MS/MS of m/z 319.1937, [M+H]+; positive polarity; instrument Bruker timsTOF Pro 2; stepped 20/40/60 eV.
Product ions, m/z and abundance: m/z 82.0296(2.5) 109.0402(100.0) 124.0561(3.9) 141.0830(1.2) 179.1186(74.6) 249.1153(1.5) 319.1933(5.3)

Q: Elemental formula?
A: C17H23FN4O
Q: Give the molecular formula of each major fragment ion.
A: 179.1186 C10H15N2O+, 124.0561 C7H7FN+, 109.0402 C5H5N2O+
Q: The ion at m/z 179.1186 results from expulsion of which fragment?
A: C7H9FN2
Q: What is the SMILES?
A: CCC(CC)n1ncc(C(=O)NC(C)c2ccc(F)cn2)c1C
